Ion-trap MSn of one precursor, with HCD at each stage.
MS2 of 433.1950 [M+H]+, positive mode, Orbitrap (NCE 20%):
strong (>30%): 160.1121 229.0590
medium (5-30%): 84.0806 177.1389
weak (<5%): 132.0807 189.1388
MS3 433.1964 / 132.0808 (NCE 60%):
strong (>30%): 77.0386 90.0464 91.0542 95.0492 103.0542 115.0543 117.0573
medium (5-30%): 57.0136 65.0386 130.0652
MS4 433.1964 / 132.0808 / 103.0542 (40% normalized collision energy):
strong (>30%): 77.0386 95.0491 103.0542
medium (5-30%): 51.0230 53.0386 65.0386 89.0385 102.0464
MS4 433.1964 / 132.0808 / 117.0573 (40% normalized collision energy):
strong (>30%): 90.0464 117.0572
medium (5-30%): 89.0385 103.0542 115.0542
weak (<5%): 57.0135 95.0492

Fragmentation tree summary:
C21H24F3N6O+, minus C12H14F3N5O gives C9H10N+, minus CH3N gives C8H7+
C21H24F3N6O+, minus C12H14F3N5O gives C9H10N+, minus CH3 gives C8H7N+
Proposed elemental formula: C21H23F3N6O. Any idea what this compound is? Vofopitant. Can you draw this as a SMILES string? COc1ccc(-n2nnnc2C(F)(F)F)cc1CNC1CCCNC1c1ccccc1.
